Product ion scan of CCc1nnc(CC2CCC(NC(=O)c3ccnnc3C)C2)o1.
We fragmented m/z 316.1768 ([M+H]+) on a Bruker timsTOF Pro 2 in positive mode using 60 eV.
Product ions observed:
over 30%: [93.0455 [C5H5N2+]; 95.0610 [C5H7N2+]; 113.0716 [C5H9N2O+]; 121.0402 [C6H5N2O+]; 138.0668 [C6H8N3O+]]
5 to 30%: [67.0552 [C5H7+]; 71.0614 [C3H7N2+]; 123.0558 [C6H7N2O+]]
